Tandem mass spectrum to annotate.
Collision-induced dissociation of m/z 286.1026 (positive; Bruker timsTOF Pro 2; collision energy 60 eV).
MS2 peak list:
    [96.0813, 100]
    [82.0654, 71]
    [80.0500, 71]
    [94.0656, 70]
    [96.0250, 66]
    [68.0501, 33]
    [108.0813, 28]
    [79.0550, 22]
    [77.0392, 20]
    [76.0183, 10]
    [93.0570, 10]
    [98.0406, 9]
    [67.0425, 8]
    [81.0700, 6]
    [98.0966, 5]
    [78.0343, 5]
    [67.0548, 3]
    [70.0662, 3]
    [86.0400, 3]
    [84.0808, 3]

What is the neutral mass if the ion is [M+H]+? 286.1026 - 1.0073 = 285.0953 Da.
Formula: C12H16FN3O2S, +2.1 ppm, RDBE 6 (one of 29 candidates at 10 ppm).
Key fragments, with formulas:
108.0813 C7H10N+, loss of C5H7FN2O2S
96.0813 C6H10N+, loss of C6H7FN2O2S
96.0250 C5H3FN+, loss of C7H14N2O2S
94.0656 C6H8N+, loss of C6H9FN2O2S
93.0570 C6H7N+, loss of C6H10FN2O2S
82.0654 C5H8N+, loss of C7H9FN2O2S
80.0500 C5H6N+, loss of C7H11FN2O2S
76.0183 C5H2N+, loss of C7H15FN2O2S
68.0501 C4H6N+, loss of C8H11FN2O2S
Product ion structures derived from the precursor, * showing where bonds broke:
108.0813 *CCC1CNCC1C*
96.0250 *c1cncc(F)c1
76.0183 *c1cncc(*)c1
68.0501 *C1CNCC1*
Our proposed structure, O=S(=O)(c1cncc(F)c1)N1CCC2CNCC2C1, matches the formula C12H16FN3O2S.
